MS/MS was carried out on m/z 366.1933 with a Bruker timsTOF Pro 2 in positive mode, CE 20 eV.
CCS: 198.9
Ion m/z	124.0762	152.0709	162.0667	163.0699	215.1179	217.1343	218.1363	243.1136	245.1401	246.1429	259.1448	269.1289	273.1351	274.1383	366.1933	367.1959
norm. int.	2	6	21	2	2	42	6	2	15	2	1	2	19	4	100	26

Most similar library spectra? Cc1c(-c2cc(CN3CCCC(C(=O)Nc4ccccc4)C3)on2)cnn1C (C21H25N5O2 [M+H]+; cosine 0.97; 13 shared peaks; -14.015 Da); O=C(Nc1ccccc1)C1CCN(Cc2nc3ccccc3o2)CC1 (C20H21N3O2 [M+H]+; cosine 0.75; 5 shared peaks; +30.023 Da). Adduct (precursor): [M+H]+. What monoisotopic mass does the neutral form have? 365.1852. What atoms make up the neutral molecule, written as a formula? C20H23N5O2. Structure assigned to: 1-{[3-(1-methyl-1H-pyrazol-4-yl)-1,2-oxazol-5-yl]methyl}-N-phenylpiperidine-3-carboxamide. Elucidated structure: Cn1cc(-c2cc(CN3CCCC(C(=O)Nc4ccccc4)C3)on2)cn1.
